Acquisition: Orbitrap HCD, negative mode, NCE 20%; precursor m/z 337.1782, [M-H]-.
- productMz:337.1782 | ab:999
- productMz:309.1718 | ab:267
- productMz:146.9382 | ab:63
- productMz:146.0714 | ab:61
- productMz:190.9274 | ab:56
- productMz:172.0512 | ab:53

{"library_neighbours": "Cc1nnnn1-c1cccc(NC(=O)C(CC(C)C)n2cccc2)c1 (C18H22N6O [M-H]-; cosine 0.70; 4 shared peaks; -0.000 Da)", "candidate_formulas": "C18H22N6O (-0.1 ppm), C15H31FN2OS2 (-2.1 ppm), C17H32ClFOS (+2.5 ppm); 20 CHNOPSFCl formulas within 5 ppm", "formula": "C18H22N6O", "fragments": "172.0512 C9H6N3O-", "groups": "tertiary amine, nitrile, pyridine, piperidine", "smiles": "N#Cc1ccnc(OCC2CCCN(Cc3nnc4n3CCC4)C2)c1"}
